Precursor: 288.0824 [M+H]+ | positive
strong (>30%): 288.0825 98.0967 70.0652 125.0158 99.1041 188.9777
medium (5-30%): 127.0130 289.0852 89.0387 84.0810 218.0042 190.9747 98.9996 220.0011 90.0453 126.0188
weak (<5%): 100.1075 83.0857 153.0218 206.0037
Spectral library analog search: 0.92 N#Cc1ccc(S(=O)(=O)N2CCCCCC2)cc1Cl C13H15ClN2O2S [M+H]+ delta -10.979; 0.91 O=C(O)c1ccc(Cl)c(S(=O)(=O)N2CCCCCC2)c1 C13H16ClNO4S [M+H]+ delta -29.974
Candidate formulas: C8H15F2N3O4S (0.0 ppm), C13H18ClNO2S (+1.6 ppm), C11H17N3O2S2 (-3.8 ppm), C9H11F2N7S (-4.7 ppm), C6H12F3N7OS (-8.7 ppm); 41 CHNOPSFCl formulas within 10 ppm
Assigned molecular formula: C13H18ClNO2S
Annotated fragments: 218.0042 C8H9ClNO2S+, 188.9777 C7H6ClO2S+, 125.0158 C7H6Cl+, 99.1041 C6H13N+, 98.0967 C6H12N+, 89.0387 C7H5+, 84.0810 C5H10N+, 70.0652 C4H8N+
Any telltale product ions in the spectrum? 125.0158 = chlorobenzyl
Candidate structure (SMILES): Cc1cc(S(=O)(=O)N2CCCCCC2)ccc1Cl
Instrument: Bruker timsTOF Pro 2
Energy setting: 20/40/60 eV combined
Collision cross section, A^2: 160.8
